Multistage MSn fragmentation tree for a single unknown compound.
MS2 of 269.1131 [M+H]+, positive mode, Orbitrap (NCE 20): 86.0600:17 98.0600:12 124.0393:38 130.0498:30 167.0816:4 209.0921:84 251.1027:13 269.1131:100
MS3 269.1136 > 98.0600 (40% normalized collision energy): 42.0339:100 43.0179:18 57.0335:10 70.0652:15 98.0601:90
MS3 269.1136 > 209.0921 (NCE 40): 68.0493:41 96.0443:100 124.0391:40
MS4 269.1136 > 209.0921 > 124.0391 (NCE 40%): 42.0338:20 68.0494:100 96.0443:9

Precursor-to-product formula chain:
C12H17N2O5+ -(C7H9NO4)-> C5H8NO+
C12H17N2O5+ -(C2H4O2)-> C10H13N2O3+ -(C4H7NO)-> C6H6NO2+
1. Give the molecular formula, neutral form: C12H16N2O5
2. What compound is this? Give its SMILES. Cc1nc(C)c(C(=O)N2CCOCC2CC(=O)O)o1
